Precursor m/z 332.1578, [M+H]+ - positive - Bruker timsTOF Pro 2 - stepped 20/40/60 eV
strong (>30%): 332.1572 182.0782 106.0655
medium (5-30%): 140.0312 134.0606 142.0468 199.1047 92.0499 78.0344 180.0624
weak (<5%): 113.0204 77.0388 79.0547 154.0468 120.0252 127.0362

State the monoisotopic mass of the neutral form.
331.1496
The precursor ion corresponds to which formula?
C18H20F2N3O+
For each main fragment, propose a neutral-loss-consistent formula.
199.1047 C10H13F2N2+; 182.0782 C10H10F2N+; 142.0468 C7H6F2N+; 140.0312 C7H4F2N+; 134.0606 C8H8NO+; 106.0655 C7H8N+; 92.0499 C6H6N+; 78.0344 C5H4N+
Label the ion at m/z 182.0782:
C10H10F2N+
The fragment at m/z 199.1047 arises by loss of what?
C8H7NO
Any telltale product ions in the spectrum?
77.0388 = phenyl
Deduce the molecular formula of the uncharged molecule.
C18H19F2N3O
Sum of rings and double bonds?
10
Annotated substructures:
amide, aniline nitrogen, benzene ring, pyridine, pyrrolidine, aryl fluoride
What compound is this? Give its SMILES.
O=C(CCc1cccnc1)NC1CCN(c2ccc(F)cc2F)C1
